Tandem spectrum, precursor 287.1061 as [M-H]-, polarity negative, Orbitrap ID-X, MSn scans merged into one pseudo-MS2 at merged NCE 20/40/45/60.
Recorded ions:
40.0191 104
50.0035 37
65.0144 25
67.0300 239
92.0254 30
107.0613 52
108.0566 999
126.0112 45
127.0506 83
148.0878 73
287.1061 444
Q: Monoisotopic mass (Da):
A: 288.1142
Q: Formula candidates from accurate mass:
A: C10H22F2N2OS2 (-2.7 ppm), C18H15F3 (+2.7 ppm), C15H17ClN4 (-2.8 ppm), C16H12N6 (+3.6 ppm), C12H17FN2O5 (+4.3 ppm); 20 CHNOPSFCl formulas within 5 ppm
Q: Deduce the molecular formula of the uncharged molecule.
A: C15H17ClN4
Q: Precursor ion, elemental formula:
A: C15H16ClN4-
Q: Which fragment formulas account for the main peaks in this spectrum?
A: 148.0878 C8H10N3-; 126.0112 C6H5ClN-; 108.0566 C5H6N3-; 107.0613 C6H7N2-; 92.0254 C4H2N3-; 40.0191 C2H2N-
Q: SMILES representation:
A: Cc1nccc(NC2CCN(c3ccc(Cl)cc3)C2)n1
